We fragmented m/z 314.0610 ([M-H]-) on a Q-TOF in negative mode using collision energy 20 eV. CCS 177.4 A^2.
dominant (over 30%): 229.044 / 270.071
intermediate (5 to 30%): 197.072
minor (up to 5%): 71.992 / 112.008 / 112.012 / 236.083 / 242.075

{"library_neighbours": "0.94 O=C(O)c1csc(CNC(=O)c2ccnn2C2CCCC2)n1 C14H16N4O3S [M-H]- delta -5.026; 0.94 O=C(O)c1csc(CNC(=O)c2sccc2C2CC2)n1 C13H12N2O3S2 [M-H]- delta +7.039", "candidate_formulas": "C15H11ClFN5 (-1.3 ppm), C15H13N3O3S (+1.6 ppm), C10H13F4N3O2S (+5.8 ppm); 62 CHNOPSFCl formulas within 10 ppm", "formula": "C15H13N3O3S", "fragments": "270.071 C14H12N3OS-", "neutral_losses": "CO2 (carbon dioxide) to 270.071", "smiles": "c1sc(CNC(=O)c2cccc3c2ccn3C)nc1C(=O)O"}
